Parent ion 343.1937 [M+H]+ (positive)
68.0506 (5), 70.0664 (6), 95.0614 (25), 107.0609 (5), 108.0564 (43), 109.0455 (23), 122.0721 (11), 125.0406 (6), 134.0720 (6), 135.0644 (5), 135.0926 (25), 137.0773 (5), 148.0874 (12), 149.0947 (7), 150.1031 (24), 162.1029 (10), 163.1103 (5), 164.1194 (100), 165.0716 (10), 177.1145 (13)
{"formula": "C19H23FN4O", "precursor_ion": "C19H24FN4O+", "fragments": "165.0716 C10H10FO+; 162.1029 C9H12N3+; 148.0874 C8H10N3+; 137.0773 C9H10F+; 125.0406 C7H6FO+; 109.0455 C7H6F+; 70.0664 C4H8N+; 68.0506 C4H6N+", "smiles": "Fc1ccc2c(c1)C(NCc1cnc(N3CCCC3)nc1)CCCO2", "instrument": "Bruker timsTOF Pro 2", "collision_energy": "60 eV", "ccs": "177.1"}
